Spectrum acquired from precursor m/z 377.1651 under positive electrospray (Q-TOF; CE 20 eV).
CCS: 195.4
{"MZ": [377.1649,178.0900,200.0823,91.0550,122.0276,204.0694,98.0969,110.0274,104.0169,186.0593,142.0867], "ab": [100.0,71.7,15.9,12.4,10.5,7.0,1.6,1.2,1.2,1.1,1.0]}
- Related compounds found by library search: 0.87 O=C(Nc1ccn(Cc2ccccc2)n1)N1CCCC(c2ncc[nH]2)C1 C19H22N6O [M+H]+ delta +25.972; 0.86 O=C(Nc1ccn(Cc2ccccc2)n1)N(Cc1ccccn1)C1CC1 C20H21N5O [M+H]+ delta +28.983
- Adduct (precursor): [M+H]+
- Formulas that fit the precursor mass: C18H24N4O3S (+2.4 ppm), C21H20F4N2 (+4.2 ppm), C20H25ClN2O3 (+6.5 ppm), C13H29ClN2O8 (-9.1 ppm); 98 CHNOPSFCl formulas within 10 ppm
- Give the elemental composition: C18H24N4O3S
- Main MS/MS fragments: 200.0823 C11H10N3O+, 178.0900 C7H16NO2S+, 91.0550 C7H7+
- Substructures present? sulfone; urea; benzene ring; pyrazole
- Structure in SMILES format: CC1(C)CCN(C(=O)Nc2cnn(Cc3ccccc3)c2)CCS1(=O)=O
- Compound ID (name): N-(1-benzyl-1H-pyrazol-4-yl)-7,7-dimethyl-1,1-dioxo-1lambda6,4-thiazepane-4-carboxamide
